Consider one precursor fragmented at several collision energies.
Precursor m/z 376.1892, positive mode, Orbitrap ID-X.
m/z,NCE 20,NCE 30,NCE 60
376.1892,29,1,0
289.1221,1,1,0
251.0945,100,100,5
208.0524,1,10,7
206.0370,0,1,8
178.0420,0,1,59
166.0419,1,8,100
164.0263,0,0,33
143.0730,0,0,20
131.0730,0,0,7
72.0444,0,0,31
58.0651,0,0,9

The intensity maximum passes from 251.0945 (C13H16ClN2O+) at low energy to 166.0419 (C9H9ClN+) at high energy.
ADDUCT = [M+H]+
FRAGMENTS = 251.0945 C13H16ClN2O+, 208.0524 C11H11ClNO+, 178.0420 C10H9ClN+, 166.0419 C9H9ClN+, 164.0263 C9H7ClN+, 143.0730 C10H9N+, 72.0444 C3H6NO+
FORMULA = C19H26ClN5O
SMILES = CC(C)Cn1ncnc1CN1CC(CC(=O)N(C)C)c2cc(Cl)ccc21
